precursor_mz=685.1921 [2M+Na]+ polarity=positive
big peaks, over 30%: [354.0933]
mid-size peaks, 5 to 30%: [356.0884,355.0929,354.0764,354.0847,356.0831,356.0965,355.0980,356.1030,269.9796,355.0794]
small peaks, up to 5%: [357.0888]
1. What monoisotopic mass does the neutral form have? 331.1009
2. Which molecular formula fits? C15H22ClNO3S
3. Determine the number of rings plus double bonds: 5
4. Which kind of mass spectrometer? Bruker timsTOF Pro 2
5. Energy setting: 60 eV
6. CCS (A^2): 256.8
